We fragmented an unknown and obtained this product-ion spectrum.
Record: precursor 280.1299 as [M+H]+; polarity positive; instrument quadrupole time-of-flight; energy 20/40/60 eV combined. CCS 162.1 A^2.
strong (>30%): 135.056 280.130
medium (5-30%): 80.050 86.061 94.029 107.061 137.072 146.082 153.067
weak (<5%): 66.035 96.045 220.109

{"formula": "C13H17N3O4", "groups": "carboxylic acid, amide, morpholine, pyrimidine", "smiles": "Cc1ncc(C(=O)N2CCOCC2CC(=O)O)c(C)n1", "name": "2-[4-(2,4-dimethylpyrimidine-5-carbonyl)morpholin-3-yl]acetic acid"}
